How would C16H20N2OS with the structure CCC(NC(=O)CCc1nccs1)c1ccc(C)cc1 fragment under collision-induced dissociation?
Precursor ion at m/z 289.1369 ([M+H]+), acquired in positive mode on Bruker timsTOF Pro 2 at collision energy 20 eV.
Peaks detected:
mz=105.070 rel_int=0.48 ann=C8H9+
mz=133.102 rel_int=1.00 ann=C10H13+
mz=140.017 rel_int=0.33 ann=C6H6NOS+
mz=157.043 rel_int=0.16 ann=C6H9N2OS+
mz=289.138 rel_int=0.03 ann=C16H21N2OS+
